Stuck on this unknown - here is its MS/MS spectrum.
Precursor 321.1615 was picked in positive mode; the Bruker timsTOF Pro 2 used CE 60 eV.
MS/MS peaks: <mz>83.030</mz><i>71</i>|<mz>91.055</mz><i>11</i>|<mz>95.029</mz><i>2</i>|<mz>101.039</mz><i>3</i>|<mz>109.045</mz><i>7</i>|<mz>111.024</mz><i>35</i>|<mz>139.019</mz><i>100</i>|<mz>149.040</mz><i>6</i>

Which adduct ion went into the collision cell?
[M+H]+
State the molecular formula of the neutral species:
C17H21FN2O3
Predicted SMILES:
CCOc1c(F)cccc1C(=O)N1CCCC2C(=O)N(C)CC21
